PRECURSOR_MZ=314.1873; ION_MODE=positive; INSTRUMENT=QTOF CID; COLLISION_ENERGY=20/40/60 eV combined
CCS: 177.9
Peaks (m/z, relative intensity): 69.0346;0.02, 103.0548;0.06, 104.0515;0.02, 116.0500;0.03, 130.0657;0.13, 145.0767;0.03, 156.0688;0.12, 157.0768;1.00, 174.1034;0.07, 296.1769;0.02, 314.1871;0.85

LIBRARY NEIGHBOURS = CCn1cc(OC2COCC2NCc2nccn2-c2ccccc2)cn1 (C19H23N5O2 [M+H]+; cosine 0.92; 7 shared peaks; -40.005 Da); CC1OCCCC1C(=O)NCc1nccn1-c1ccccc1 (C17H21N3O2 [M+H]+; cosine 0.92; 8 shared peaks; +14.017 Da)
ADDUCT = [M+H]+
FORMULA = C18H23N3O2
FRAGMENTS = 174.1034 C10H12N3+, 157.0768 C10H9N2+, 156.0688 C10H8N2+
SMILES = CC(C)C1OCCC1C(=O)NCc1nccn1-c1ccccc1
